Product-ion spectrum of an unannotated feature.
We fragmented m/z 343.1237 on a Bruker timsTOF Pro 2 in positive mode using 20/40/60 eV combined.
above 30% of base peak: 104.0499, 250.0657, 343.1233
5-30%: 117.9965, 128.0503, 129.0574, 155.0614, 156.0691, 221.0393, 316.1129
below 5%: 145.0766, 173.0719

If [M+H]+ is correct, the neutral compound is 343.1237 - 1.0073 = 342.1164 Da.
formula_candidates=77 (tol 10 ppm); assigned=C17H18N4O2S; error=+4.0 ppm; rdbe=11
How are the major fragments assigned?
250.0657 C11H12N3O2S+, loss of C6H7N
221.0393 C10H9N2O2S+, loss of C7H10N2
156.0691 C10H8N2+, loss of C7H11N2O2S
155.0614 C10H7N2+, loss of C7H12N2O2S
104.0499 C7H6N+, loss of C10H13N3O2S
Fragment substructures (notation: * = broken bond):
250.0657 *N(C)S(=O)(=O)c1cnc(-c2ccccc2)nc1
221.0393 *S(=O)(=O)c1cnc(-c2ccccc2)nc1
156.0691 *c1cnc(-c2ccccc2)nc1
155.0614 *c1cnc(-c2ccccc2)nc1
Taken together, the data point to N-(1-cyano-1-cyclopropylethyl)-N-methyl-2-phenylpyrimidine-5-sulfonamide (C17H18N4O2S; CN(C(C)(C#N)C1CC1)S(=O)(=O)c1cnc(-c2ccccc2)nc1).
